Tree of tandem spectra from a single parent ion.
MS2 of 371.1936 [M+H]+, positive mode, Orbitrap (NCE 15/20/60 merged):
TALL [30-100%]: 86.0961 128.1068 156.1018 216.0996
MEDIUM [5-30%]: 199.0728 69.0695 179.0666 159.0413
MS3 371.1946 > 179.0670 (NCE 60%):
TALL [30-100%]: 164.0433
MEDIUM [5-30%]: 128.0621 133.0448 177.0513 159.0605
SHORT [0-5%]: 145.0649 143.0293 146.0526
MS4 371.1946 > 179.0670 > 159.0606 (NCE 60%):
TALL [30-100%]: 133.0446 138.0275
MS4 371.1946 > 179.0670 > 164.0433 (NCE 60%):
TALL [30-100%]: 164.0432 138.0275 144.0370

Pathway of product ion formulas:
C19H26F3N2O2+ -(C8H17FN2O2)-> C11H9F2+ -(FH)-> C11H8F+
C19H26F3N2O2+ -(C8H17FN2O2)-> C11H9F2+ -(CH3)-> C10H6F2+
Anyone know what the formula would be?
C19H25F3N2O2
Report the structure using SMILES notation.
CCC(C)C(NC(C)=O)C(=O)NC1CC(c2ccc(C(F)(F)F)cc2)C1
